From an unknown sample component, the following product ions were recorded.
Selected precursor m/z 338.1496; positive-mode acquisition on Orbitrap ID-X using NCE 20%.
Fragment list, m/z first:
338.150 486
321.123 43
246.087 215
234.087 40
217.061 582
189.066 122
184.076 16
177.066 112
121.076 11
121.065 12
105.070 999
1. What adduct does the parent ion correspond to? [M+H]+
2. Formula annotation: C19H19N3O3
3. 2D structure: Cc1ccc(CNC(=O)COc2cc(=O)n3cccc(C)c3n2)cc1
